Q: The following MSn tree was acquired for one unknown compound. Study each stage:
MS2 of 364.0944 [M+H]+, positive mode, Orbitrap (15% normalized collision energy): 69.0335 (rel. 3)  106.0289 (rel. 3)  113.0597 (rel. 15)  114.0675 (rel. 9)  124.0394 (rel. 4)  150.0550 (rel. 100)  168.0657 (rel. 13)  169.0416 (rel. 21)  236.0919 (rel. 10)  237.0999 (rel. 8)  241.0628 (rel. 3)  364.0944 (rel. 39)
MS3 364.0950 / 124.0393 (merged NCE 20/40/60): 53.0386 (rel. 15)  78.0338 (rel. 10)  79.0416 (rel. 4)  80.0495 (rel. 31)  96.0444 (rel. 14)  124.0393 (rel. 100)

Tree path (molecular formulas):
C18H19ClNO5+, minus C12H13ClO3 gives C6H6NO2+
{"formula": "C18H18ClNO5", "smiles": "c1cc(OC(C)(C)C(=O)OCCOC(=O)c2cccnc2)ccc1Cl", "name": "Etofibrate"}
